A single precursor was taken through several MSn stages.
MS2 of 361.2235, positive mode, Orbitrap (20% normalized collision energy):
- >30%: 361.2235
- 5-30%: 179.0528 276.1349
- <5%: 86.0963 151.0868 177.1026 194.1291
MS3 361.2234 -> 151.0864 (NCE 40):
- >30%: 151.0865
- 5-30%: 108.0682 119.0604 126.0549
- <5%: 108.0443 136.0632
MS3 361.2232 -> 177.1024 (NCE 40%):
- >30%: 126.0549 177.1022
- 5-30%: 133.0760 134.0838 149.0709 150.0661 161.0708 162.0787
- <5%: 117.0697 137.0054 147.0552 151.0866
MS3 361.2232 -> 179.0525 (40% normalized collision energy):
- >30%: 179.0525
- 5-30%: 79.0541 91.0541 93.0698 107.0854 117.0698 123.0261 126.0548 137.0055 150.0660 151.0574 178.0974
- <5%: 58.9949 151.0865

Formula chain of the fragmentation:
C19H29N4O3+ -(C11H18N2O2)-> C8H11N2O+
C19H29N4O3+ -(C9H16N2O2)-> C10H13N2O+
Q: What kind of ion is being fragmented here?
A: [M+H]+
Q: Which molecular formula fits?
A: C19H28N4O3
Q: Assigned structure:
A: COc1ccnc(N2CCN(C(=O)C3CC(=O)N(CC(C)C)C3)CC2)c1
